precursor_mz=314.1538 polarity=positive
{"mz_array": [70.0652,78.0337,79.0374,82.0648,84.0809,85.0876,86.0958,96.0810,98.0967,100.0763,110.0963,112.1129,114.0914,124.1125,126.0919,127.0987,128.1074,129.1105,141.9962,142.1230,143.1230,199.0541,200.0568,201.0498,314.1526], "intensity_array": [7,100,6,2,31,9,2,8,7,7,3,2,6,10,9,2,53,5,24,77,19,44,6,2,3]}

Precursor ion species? [M+H]+
Anyone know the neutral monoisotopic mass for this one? 313.1460
Possible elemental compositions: C22H19NO (-0.4 ppm), C14H23N3O3S (+1.6 ppm), C13H28ClNO3S (-4.2 ppm), C8H24N7O2PS (+4.9 ppm), C11H27N3O3S2 (-9.1 ppm); 34 CHNOPSFCl formulas within 10 ppm
Elemental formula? C14H23N3O3S
Identify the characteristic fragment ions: 100.0763 = methylene-morpholinium
Resolved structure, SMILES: CC1CN(CCN(C)S(=O)(=O)c2cccnc2)CC(C)O1
Instrument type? Bruker timsTOF Pro 2
CE: 40 eV
CCS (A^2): 170.2
